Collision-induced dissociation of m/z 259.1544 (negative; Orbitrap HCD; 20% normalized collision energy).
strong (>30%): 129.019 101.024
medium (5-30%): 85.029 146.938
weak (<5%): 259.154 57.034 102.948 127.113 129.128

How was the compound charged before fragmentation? [M-H]-. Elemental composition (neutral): C13H24O5. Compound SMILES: CCCCCCCCOC(=O)C(O)CCC(=O)O.
